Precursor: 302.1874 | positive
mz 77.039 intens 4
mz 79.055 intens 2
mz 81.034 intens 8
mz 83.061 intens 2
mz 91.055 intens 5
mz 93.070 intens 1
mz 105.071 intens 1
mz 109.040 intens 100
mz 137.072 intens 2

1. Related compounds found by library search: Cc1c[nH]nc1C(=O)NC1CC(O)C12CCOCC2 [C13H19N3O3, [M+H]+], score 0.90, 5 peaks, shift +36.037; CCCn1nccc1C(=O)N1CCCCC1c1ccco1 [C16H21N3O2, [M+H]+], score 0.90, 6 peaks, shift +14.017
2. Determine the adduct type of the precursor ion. [M+H]+
3. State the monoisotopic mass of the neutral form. 301.1790
4. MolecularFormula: C17H23N3O2
5. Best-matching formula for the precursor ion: C17H24N3O2+
6. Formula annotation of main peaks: 109.040 C5H5N2O+, 91.055 C7H7+, 81.034 C5H5O+
7. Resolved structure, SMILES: CCn1nc(C)cc1C(=O)N1CCC(C)CC1c1ccco1
8. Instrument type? Bruker timsTOF Pro 2
9. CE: 60 eV
